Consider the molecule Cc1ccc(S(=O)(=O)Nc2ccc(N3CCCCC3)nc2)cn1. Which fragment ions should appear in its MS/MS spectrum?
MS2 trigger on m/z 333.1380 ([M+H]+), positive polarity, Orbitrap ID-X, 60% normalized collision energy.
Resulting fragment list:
mz = np.array([177.126, 176.118, 162.103, 159.092, 150.115, 149.108, 148.087, 137.015, 135.092, 135.079, 134.071, 121.076, 121.064, 108.068, 108.056, 107.060, 94.065, 94.053, 81.045, 80.049])
intensity = np.array([67, 20, 2, 3, 80, 10, 10, 4, 8, 7, 100, 13, 18, 5, 14, 23, 4, 4, 4, 4])
ion = ["", "C10H14N3+", "C9H12N3+", "C10H11N2+", "C9H14N2+", "C9H13N2+", "C8H10N3+", "", "C8H11N2+", "C7H9N3+", "C7H8N3+", "C7H9N2+", "C6H7N3+", "C6H8N2+", "C5H6N3+", "C6H7N2+", "C6H8N+", "C5H6N2+", "", "C5H6N+"]
